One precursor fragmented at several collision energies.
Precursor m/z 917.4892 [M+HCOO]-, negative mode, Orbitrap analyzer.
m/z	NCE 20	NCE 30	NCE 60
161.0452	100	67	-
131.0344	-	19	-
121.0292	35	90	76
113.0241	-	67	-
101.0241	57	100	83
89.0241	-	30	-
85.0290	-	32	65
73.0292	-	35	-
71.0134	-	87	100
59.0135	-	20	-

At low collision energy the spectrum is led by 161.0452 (C6H9O5-); at high energy, 71.0134 (C3H3O2-) takes over.
Assigned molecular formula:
C48H72O14
Is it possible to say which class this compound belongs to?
Lipids and lipid-like molecules > Prenol lipids > Triterpenoids
Structure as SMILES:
CC1(C)CC(OC(=O)c2ccccc2)C2(CO)C(O)CC3(C)C(=CCC4C5(C)CCC(OC6OCC(O)C(OC7OC(CO)C(O)C(O)C7O)C6O)C(C)(C)C5CCC43C)C2C1
From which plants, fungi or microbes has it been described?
Glochidion eriocarpum
